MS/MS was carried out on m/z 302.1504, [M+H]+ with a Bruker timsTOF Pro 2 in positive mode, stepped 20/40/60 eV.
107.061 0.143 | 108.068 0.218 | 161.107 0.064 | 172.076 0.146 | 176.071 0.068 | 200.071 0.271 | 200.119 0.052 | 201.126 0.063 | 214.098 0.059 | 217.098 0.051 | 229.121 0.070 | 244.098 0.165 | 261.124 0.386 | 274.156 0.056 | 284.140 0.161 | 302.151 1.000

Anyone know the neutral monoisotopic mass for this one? 301.1426. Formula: C16H19N3O3. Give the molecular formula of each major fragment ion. 284.140 C16H18N3O2+; 274.156 C15H20N3O2+; 214.098 C12H12N3O+; 200.119 C12H14N3+; 176.071 C10H10NO2+; 108.068 C6H8N2+; 107.061 C6H7N2+. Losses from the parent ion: H2O (water) to 284.140, CO (carbon monoxide) to 274.156. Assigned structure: Cc1cc(NC(=O)c2cc(C)nc(C)n2)cc(OCCO)c1.
